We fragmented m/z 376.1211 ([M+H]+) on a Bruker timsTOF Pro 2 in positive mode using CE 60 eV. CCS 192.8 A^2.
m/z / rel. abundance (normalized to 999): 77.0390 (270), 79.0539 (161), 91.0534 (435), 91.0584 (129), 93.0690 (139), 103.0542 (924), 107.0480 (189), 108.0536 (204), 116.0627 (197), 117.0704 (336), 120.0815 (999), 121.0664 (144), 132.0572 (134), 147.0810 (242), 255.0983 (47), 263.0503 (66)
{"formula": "C19H21NO5S", "groups": "carboxylic acid; sulfonamide; benzene ring", "name": "(2S)-2-(2,2-dimethyl-2,3-dihydro-1-benzofuran-5-sulfonamido)-3-phenylpropanoic acid", "smiles": "CC1(C)Cc2cc(S(=O)(=O)NC(Cc3ccccc3)C(=O)O)ccc2O1"}
